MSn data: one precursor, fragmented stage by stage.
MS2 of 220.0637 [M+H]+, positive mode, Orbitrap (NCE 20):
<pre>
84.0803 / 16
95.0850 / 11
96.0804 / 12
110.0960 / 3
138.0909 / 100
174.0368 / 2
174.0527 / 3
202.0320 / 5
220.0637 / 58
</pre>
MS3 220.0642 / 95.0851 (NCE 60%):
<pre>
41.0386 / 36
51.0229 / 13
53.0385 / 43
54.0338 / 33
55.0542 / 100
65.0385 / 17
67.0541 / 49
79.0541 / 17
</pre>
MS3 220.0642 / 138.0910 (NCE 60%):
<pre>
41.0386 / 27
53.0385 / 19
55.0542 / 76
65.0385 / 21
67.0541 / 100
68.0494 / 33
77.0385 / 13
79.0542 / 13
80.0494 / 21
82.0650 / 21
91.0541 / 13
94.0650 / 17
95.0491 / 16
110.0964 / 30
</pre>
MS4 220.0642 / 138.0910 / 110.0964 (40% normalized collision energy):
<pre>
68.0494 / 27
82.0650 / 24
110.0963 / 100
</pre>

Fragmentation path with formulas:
C8H14NO4S+, minus CH3NO4S gives C7H11+
C8H14NO4S+, minus H2O3S gives C8H12NO+, minus CO gives C7H12N+
From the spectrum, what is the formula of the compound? C8H13NO4S
Assigned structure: CC12CCCN1S(=O)(=O)C(C(=O)O)C2
